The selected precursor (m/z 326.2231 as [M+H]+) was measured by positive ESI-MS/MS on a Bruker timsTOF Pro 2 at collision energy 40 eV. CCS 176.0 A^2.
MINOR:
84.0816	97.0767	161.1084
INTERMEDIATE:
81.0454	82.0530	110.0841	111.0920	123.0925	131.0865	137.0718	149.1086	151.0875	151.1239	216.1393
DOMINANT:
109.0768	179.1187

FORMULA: C20H27N3O
FRAGMENTS: 179.1187 C10H15N2O+; 151.0875 C8H11N2O+; 109.0768 C6H9N2+
SMILES: CCn1ccnc1C1OCCCC1NCC1Cc2ccccc2C1
